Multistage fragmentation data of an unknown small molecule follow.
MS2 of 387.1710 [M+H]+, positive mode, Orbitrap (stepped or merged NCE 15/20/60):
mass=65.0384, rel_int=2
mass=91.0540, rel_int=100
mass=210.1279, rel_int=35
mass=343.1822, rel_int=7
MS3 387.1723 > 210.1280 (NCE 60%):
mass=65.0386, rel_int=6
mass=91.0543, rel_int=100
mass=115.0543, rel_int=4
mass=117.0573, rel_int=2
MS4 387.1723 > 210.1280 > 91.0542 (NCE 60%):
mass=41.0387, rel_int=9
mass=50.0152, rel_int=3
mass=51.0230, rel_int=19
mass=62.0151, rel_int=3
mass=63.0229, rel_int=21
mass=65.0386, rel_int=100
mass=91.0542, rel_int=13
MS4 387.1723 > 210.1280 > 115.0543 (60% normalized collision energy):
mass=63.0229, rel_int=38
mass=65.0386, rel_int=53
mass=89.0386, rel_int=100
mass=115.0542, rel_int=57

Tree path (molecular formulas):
C21H24FN2O4+ -(C6H8FNO4)-> C15H16N+ -(C8H9N)-> C7H7+
C21H24FN2O4+ -(C6H8FNO4)-> C15H16N+ -(C6H9N)-> C9H7+
formula	C21H23FN2O4
smiles	CC(NC(=O)C(Cc1ccccc1)NC(=O)OCc1ccccc1)C(=O)CF
